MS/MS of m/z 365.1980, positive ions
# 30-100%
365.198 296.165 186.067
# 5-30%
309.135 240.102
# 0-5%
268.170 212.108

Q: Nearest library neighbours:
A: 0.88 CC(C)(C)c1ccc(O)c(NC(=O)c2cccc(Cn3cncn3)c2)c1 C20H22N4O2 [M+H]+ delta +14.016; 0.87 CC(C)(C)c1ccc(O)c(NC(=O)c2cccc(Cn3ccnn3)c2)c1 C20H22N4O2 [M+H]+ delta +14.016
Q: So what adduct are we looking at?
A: [M+H]+
Q: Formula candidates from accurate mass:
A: C12H26FN8O2P (+1.9 ppm), C21H24N4O2 (+2.2 ppm), C16H30FN2O4P (-5.5 ppm), C18H30F2O3S (+6.5 ppm); 49 CHNOPSFCl formulas within 10 ppm
Q: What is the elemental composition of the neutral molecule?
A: C21H24N4O2
Q: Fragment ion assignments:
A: 309.135 C17H17N4O2+, 296.165 C19H22NO2+, 186.067 C10H8N3O+
Q: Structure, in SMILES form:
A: COc1ccc(C(C)(C)C)cc1NC(=O)c1ccc(Cn2cncn2)cc1
Q: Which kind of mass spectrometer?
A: Bruker timsTOF Pro 2
Q: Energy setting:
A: 20 eV
Q: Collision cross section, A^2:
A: 202.0
